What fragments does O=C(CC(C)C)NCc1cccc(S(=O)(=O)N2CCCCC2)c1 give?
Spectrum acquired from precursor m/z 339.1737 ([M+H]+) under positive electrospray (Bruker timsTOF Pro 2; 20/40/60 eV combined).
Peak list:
Dominant (above 30% of base peak): 84.081 [C5H10N+] 339.174 [C17H27N2O3S+]. Intermediate (5-30%): 91.055 [C7H7+] 106.066 [C7H8N+] 134.061 [C8H8NO+] 190.123 [C12H16NO+] 238.090 [C12H16NO2S+]. Minor (below 5%): 77.039 [C6H5+].
CCS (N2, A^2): 172.6
